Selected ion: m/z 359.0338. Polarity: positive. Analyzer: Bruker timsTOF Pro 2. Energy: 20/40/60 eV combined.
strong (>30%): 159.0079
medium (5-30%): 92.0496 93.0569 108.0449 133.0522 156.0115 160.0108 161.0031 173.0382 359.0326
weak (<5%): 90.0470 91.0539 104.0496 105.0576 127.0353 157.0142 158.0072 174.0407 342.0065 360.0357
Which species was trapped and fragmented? [M+H]+. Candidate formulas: C14H12F2N2O3S2 (+2.2 ppm), C15H15ClO6S (-3.5 ppm), C16H10F4O3S (-6.0 ppm); 170 CHNOPSFCl formulas within 10 ppm. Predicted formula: C14H12F2N2O3S2. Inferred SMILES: NS(=O)(=O)c1ccc(NC(=O)CSc2ccc(F)cc2F)cc1.
